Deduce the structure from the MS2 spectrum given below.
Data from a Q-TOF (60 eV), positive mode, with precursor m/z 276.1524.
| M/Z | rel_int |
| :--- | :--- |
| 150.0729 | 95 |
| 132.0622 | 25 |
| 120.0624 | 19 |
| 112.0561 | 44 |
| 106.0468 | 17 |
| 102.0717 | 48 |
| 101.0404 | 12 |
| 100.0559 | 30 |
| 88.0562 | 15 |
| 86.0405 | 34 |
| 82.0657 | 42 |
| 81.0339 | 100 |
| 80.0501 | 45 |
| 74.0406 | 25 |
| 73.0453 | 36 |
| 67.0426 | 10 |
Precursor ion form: [M+H]+
What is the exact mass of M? 275.1445
Best-matching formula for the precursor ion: C12H20F2N3O2+
Interpreted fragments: 150.0729 C6H10F2NO+, 102.0717 C5H9FN+, 81.0339 C5H5O+
Interpret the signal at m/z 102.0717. C5H9FN+
Name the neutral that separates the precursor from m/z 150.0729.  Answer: C6H10N2O
Determine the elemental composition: C12H19F2N3O2
Calculate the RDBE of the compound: 4
Present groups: amide; alcohol; tertiary amine; nitrile; pyrrolidine
Predicted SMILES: CCN(CCC#N)C(=O)CN1CC(F)(F)CC1CO
